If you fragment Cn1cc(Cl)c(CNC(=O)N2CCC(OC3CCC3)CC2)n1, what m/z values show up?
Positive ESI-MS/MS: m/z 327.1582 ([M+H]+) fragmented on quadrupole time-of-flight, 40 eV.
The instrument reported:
**Dominant [30-100%]** 84.081 [C5H10N+], 129.022 [C5H6ClN2+]
**Intermediate [5-30%]** 110.097 [C7H12N+], 128.071 [C6H10NO2+], 138.128 [C9H16N+]
**Minor [0-5%]** 82.066 [C5H8N+], 97.089 [C6H11N+], 110.060 [C6H8NO+], 156.138 [C9H18NO+]
CCS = 183.6
